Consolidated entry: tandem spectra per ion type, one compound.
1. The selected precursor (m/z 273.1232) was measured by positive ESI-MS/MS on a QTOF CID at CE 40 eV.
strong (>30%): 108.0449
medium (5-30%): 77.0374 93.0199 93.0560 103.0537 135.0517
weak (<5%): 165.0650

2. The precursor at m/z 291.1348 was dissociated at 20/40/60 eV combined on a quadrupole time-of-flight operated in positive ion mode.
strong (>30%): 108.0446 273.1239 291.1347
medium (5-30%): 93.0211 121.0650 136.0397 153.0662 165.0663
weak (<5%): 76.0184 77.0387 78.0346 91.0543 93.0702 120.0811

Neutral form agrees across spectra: 290.1265 from 273.1232 as [M+H-H2O]+; 290.1275 from 291.1348 as [M+H]+.
{"formula": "C15H18N2O4", "fragments": "from the [M+H]+ precursor, 273.1239 C15H17N2O3+, 165.0663 C8H9N2O2+, 136.0397 C7H6NO2+, 108.0446 C6H6NO+, 93.0211 C5H3NO+", "smiles": "COc1ccnc(C(=O)N2CCC3(CC2)CC3C(=O)O)c1"}
